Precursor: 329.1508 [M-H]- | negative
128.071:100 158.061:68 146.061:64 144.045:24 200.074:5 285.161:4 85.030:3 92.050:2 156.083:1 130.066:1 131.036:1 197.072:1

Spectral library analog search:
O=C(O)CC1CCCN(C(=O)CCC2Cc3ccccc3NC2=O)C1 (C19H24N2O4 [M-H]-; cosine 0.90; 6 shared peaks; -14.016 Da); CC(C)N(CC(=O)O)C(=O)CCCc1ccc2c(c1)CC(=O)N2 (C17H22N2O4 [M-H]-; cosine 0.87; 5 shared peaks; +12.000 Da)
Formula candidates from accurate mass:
C18H22N2O4 (+0.4 ppm), C11H28ClN4O3P (-2.1 ppm), C19H18N6 (-3.7 ppm), C11H27N2O7P (+7.5 ppm); 49 CHNOPSFCl formulas within 10 ppm
What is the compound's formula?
C18H22N2O4
Peak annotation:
285.161 C17H21N2O2-, 200.074 C12H10NO2-, 158.061 C10H8NO-, 146.061 C9H8NO-, 144.045 C9H6NO-, 128.071 C6H10NO2-, 85.030 C4H5O2-
Observed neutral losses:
CO2 (carbon dioxide) to 285.161
Compound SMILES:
CC1(C(=O)O)CCN(C(=O)CCC2Cc3ccccc3NC2=O)C1
Instrument:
Bruker timsTOF Pro 2
CE:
40 eV
CCS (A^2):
174.7
